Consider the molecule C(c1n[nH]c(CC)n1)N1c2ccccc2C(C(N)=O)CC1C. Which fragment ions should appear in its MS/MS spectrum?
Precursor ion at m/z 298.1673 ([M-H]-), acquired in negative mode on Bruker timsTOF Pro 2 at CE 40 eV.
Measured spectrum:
over 30% | 109.065 / 146.098 [C10H12N-]
5 to 30% | 130.066 [C9H8N-] / 144.082 [C10H10N-] / 255.161 [C15H19N4-]
up to 5% | 94.040 [C4H4N3-] / 110.072 [C5H8N3-] / 128.050 [C9H6N-]
